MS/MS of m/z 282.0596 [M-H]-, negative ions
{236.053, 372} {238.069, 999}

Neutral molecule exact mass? 283.0667. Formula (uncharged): C16H13NO2S. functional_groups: carboxylic acid, benzene ring, thiophene. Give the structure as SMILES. c1(C)ccc(-c2csc(C(=O)O)c2-n2cccc2)cc1. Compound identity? 4-(4-methylphenyl)-3-(1H-pyrrol-1-yl)thiophene-2-carboxylic acid. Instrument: Orbitrap ID-X. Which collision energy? NCE 20%.
